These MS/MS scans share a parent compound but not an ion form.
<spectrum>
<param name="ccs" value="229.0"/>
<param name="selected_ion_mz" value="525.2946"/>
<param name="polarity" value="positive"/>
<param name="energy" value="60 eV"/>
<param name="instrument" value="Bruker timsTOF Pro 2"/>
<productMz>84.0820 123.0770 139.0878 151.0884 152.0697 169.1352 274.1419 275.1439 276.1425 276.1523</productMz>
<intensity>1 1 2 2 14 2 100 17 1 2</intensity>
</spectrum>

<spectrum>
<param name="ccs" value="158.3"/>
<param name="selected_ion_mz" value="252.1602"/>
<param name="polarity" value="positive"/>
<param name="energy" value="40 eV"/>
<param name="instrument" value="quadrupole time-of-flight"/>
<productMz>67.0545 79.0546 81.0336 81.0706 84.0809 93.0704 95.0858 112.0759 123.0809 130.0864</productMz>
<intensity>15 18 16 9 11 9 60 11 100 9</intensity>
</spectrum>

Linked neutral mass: 251.1527 from 525.2946 as [2M+Na]+, 251.1529 from 252.1602 as [M+H]+
- Give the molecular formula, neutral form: C14H21NO3
- Can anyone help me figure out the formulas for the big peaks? from the [M+H]+ precursor, 123.0809 C8H11O+; 95.0858 C7H11+; 81.0336 C5H5O+; 79.0546 C6H7+; 67.0545 C5H7+
- Compound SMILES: O=C(O)C1CCCN(C(=O)C=C2CCCCC2)C1
